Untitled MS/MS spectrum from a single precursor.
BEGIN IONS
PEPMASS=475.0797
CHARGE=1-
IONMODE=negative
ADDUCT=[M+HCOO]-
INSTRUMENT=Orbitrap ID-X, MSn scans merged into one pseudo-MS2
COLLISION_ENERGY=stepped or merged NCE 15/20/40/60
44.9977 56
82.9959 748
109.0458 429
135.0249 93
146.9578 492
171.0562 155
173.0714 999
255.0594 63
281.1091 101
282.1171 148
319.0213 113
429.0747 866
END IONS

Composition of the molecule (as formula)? C21H19FN2O3S2. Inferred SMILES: O=C(Cc1ccc(F)cc1)Nc1ccc2c(c1)N(S(=O)(=O)c1cccs1)CCC2.
